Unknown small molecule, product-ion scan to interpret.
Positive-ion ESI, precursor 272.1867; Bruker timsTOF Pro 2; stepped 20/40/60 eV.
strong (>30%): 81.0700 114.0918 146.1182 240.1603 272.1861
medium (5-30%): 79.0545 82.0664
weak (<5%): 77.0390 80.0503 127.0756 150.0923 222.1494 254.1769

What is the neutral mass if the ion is [M+H]+? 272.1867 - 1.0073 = 271.1794 Da.
Candidates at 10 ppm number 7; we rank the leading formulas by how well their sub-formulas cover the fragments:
C14H25NO4 +3.9 ppm, 90%
C12H22FN5O -5.2 ppm, 36%
C9H23F2N5O2 -9.4 ppm, 35%
Top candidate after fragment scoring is C14H25NO4 at +3.9 ppm with RDBE 3.
Formulas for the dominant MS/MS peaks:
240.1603 C13H22NO3+, loss of methanol (CH4O)
222.1494 C13H20NO2+, loss of CH6O2
146.1182 C7H16NO2+, loss of C7H10O2
114.0918 C6H12NO+, loss of C8H14O3
82.0664 C5H8N+, loss of C9H18O4
81.0700 C6H9+, loss of C8H17NO4
80.0503 C5H6N+, loss of C9H20O4
79.0545 C6H7+, loss of C8H19NO4
77.0390 C6H5+, loss of C8H21NO4
For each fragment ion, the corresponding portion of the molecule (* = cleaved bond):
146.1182 *N1CC(OC)CC1COC
81.0700 *C1CCC(*)CC1
79.0545 *C1CCC(*)CC1
The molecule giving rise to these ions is COCC1CC(OC)CN1C(=O)C1CCC(O)CC1 (C14H25NO4).
Isomers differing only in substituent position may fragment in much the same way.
